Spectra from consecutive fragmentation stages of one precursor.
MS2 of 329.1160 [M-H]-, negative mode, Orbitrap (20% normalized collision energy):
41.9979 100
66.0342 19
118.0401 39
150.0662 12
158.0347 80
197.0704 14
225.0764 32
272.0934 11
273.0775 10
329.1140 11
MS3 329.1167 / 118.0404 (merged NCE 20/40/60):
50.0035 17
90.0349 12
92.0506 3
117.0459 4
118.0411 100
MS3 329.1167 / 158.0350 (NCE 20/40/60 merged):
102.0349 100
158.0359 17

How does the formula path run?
C15H14FN6O2-, minus C9H10FN3O2 gives C6H4N3-
C15H14FN6O2-, minus C7H10FN3O gives C8H4N3O-
1. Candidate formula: C15H15FN6O2
2. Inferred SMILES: Cc1noc(C2CC(F)CN2C(=O)Cn2nnc3ccccc32)n1
